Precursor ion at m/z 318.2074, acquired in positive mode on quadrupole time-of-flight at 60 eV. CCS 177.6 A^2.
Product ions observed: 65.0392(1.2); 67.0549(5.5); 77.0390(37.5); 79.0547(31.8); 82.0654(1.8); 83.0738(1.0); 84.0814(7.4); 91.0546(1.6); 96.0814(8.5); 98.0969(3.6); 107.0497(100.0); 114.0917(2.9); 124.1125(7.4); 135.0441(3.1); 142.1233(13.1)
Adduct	[M+H]+
Neutral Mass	317.1991
Formula	C19H27NO3
Fragments	142.1233 C8H16NO+, 124.1125 C8H14N+, 107.0497 C7H7O+, 96.0814 C6H10N+, 84.0814 C5H10N+, 79.0547 C6H7+, 77.0390 C6H5+, 67.0549 C5H7+
Diagnostic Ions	77.0390 = phenyl
Groups	amide, benzene ring
Smiles	CC(C)Oc1ccccc1CC(=O)N1CCCOC2CCCC21
